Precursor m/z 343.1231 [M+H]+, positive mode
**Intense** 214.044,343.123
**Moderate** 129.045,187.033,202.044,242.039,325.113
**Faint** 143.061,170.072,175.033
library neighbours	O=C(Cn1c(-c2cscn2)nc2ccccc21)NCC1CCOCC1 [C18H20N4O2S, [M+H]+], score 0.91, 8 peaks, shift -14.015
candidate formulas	C12H21F2N2O5P (+0.6 ppm), C17H18N4O2S (+2.3 ppm), C14H22ClF3N2S (+4.1 ppm), C14H14N8O3 (-9.0 ppm); 79 CHNOPSFCl formulas within 10 ppm
formula	C17H18N4O2S
neutral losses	H2O (water) to 325.113
rdbe	11
smiles	O=C(Cn1c(-c2cscn2)nc2ccccc21)NCC1(CO)CC1
instrument	Bruker timsTOF Pro 2
collision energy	stepped 20/40/60 eV
ccs	178.4
